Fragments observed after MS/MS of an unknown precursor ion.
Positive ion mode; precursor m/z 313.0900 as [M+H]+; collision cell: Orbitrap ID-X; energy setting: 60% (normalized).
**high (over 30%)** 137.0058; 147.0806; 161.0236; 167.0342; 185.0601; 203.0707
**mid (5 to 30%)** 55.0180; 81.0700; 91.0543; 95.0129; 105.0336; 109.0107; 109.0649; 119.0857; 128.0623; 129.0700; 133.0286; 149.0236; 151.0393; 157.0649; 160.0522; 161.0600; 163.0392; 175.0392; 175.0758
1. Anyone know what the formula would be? C18H16O3S
2. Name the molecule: SYP-5
3. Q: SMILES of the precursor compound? CC1(C)C=Cc2c(ccc(C(=O)C=Cc3cccs3)c2O)O1
